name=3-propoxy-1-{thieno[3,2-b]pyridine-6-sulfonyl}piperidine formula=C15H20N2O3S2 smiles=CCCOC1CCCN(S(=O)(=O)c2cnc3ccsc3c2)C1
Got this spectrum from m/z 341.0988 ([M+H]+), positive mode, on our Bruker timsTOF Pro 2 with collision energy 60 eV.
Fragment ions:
(67.042,23) [C4H5N+]|(78.034,62) [C5H4N+]|(80.050,113) [C5H6N+]|(82.066,181) [C5H8N+]|(84.081,24) [C5H10N+]|(90.034,85)|(92.050,108) [C6H6N+]|(97.012,21)|(100.076,42) [C5H10NO+]|(106.996,61)|(108.003,31)|(109.011,97)|(123.014,112)|(124.022,195)|(134.006,1000) [C7H4NS+]|(135.014,660) [C7H5NS+]|(136.022,481) [C7H6NS+]|(151.009,45)|(152.016,54)
